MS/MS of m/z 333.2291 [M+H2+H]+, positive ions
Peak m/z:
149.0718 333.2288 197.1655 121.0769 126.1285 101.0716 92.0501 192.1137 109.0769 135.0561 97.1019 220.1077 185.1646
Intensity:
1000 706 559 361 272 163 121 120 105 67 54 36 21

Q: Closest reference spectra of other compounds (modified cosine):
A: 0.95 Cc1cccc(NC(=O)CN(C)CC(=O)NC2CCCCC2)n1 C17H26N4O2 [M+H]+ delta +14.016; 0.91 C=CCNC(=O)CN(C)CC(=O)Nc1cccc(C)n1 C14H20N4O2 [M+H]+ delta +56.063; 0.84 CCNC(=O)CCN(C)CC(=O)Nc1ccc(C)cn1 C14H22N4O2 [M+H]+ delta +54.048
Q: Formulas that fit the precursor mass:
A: C18H26N4O2 (+1.8 ppm), C16H31N2O3P (-3.2 ppm), C18H34OS2 (+3.2 ppm), C12H28F2N4O4 (-5.1 ppm); 21 CHNOPSFCl formulas within 10 ppm
Q: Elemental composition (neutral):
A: C18H26N4O2
Q: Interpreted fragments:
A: 197.1655 C11H21N2O+; 192.1137 C10H14N3O+; 149.0718 C8H9N2O+; 126.1285 C8H16N+; 121.0769 C7H9N2+; 109.0769 C6H9N2+; 101.0716 C4H9N2O+; 92.0501 C6H6N+
Q: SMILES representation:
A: CCn1cc(C2NC(=O)CCC2NC(C)CCc2ccco2)cn1
Q: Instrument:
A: Bruker timsTOF Pro 2
Q: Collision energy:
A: stepped 20/40/60 eV
Q: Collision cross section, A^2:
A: 188.8
